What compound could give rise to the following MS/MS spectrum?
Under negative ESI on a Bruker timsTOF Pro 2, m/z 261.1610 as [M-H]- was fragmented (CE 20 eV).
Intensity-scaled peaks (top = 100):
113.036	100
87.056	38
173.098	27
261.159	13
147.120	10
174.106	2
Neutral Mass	262.1681
Precursor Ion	C15H21N2O2-
Fragments	173.098 C12H13O-, 147.120 C11H15-, 113.036 C4H5N2O2-, 87.056 C3H7N2O-
Formula	C15H22N2O2
Rdbe	6
Groups	amide; benzene ring
Smiles	CCCCc1ccc(CC(=O)NC(C)C(N)=O)cc1
